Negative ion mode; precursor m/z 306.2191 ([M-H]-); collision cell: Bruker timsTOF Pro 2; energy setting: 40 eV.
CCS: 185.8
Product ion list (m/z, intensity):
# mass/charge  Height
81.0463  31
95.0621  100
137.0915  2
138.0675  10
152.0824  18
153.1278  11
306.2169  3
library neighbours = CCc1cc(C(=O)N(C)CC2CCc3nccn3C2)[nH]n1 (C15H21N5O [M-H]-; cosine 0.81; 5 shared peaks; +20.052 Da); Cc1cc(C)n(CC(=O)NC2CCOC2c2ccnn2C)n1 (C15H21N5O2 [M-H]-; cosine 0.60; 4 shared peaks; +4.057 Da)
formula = C17H29N3O2
rdbe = 5
smiles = C1CC(C(C)(C)C)CCC1(O)CNC(=O)c1cc(C)nn1C
